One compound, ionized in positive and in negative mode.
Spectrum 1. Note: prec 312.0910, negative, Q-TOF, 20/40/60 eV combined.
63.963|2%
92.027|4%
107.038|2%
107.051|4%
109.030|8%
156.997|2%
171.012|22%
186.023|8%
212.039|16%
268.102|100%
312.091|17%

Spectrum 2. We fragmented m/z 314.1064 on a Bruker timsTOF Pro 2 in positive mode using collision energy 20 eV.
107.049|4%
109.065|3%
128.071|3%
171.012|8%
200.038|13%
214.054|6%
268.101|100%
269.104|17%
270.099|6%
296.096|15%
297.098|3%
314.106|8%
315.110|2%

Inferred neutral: 313.0983 from 312.0910 as [M-H]-; 313.0991 from 314.1064 as [M+H]+
FORMULA: C14H19NO5S
FRAGMENTS: from the [M+H]+ precursor, 296.096 C14H18NO4S+, 268.101 C13H18NO3S+, 214.054 C9H12NO3S+, 200.038 C8H10NO3S+, 171.012 C7H7O3S+
SMILES: c1(OC)cccc(S(=O)(=O)N2CC(C(=O)O)CCC2C)c1
NAME: 1-(3-methoxybenzenesulfonyl)-6-methylpiperidine-3-carboxylic acid
